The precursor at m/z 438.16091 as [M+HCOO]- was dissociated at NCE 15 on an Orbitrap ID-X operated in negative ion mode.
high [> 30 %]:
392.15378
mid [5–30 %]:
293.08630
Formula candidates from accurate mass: C16H27NO10 (-2.0 ppm), C16H18F3N9 (-2.6 ppm), C16H23F4N5S (+4.3 ppm); 51 CHNOPSFCl formulas within 5 ppm
Proposed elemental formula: C16H27NO10
Annotated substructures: alcohol; nitrile; glycoside
Propose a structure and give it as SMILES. CC(C)C(C#N)OC1OC(COC2OCC(O)(CO)C2O)C(O)C(O)C1O
